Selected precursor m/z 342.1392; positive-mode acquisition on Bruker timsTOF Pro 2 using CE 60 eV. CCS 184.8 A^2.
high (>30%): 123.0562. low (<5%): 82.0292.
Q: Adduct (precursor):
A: [M+H]+
Q: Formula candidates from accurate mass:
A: C17H19N5OS (+2.6 ppm), C13H24FNO6S (+3.2 ppm), C16H23NO5S (+6.5 ppm), C13H22ClF6N (-7.5 ppm), C11H21ClF5N3O (+7.6 ppm); 55 CHNOPSFCl formulas within 10 ppm
Q: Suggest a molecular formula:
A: C17H19N5OS
Q: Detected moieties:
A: amide, benzene ring, piperazine, pyrazole, thiazole
Q: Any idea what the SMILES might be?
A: Cc1cc(C(=O)N2CCN(c3nc4ccccc4s3)CC2)n(C)n1
